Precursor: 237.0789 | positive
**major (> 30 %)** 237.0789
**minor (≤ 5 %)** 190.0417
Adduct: [M+H]+
Formula: C12H13ClN2O
Groups: lactam, secondary amine, benzene ring, piperidine, aryl chloride
Smiles: C1CNCCC12C(=O)Nc1cc(Cl)ccc12
Instrument: Orbitrap ID-X
Collision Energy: NCE 20
